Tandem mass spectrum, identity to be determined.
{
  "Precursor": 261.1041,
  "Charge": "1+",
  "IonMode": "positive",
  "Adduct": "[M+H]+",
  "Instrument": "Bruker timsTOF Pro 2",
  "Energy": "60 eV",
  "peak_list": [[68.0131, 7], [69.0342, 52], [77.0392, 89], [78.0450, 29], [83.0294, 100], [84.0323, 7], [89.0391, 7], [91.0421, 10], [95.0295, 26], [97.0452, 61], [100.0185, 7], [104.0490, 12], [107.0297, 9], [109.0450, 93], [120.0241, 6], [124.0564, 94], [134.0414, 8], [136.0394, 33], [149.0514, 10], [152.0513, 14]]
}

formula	C14H13FN2O2
smiles	Cc1ccc(F)cc1NC(=O)c1cc(C2CC2)on1
